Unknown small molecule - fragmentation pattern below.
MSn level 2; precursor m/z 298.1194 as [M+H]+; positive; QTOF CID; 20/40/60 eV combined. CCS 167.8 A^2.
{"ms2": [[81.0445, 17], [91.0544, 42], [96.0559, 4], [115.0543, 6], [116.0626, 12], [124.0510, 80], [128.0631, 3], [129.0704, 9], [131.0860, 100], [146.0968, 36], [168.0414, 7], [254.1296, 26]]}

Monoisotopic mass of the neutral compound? 297.1113. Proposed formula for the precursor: C16H16N3O3+. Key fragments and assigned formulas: 254.1296 C15H16N3O+; 146.0968 C10H12N+; 131.0860 C10H11+; 129.0704 C10H9+; 124.0510 C5H6N3O+; 116.0626 C9H8+; 91.0544 C7H7+; 81.0445 C4H5N2+. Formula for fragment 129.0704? C10H9+. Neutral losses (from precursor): CO2 (carbon dioxide) to 254.1296. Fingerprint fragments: 91.0544 = benzyl/tropylium. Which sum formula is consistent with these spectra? C16H15N3O3. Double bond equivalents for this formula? 11. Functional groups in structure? carboxylic acid, amide, benzene ring. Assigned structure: C(=O)(NC1CCCc2ccccc21)c1nccnc1C(=O)O. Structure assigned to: 3-[(1,2,3,4-tetrahydronaphthalen-1-yl)carbamoyl]pyrazine-2-carboxylic acid.
